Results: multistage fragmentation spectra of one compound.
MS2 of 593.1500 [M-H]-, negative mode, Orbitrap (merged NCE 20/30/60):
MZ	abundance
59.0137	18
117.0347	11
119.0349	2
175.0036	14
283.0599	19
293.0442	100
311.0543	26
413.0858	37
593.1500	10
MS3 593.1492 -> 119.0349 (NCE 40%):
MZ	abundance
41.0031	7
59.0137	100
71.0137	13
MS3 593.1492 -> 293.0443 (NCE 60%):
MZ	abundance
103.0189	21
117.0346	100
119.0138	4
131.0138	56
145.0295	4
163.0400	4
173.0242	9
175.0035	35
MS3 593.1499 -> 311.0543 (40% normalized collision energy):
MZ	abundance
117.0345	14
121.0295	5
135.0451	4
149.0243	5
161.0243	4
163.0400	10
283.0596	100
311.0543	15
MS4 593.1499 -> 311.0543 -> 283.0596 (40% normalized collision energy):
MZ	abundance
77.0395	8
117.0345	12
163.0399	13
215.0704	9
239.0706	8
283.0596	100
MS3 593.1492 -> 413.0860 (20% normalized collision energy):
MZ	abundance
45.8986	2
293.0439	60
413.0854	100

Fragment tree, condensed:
C27H29O15- -(C23H22O11)-> C4H7O4-
C27H29O15- -(C10H20O10)-> C17H9O5-
C27H29O15- -(C10H18O9)-> C17H11O6- -(CO)-> C16H11O5-
C27H29O15- -(C6H12O6)-> C21H17O9-
- So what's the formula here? C27H30O15
- Classification: Flavonoids / Flavonoid glycosides
- NPClassifier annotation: Shikimates and Phenylpropanoids; Flavonoids
- What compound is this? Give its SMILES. O=c1cc(-c2ccc(O)cc2)oc2c(C3OC(CO)C(O)C(O)C3OC3OC(CO)C(O)C(O)C3O)c(O)cc(O)c12
- Reported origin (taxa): Cannabis sativa, Trollius ledebouri and 1 more
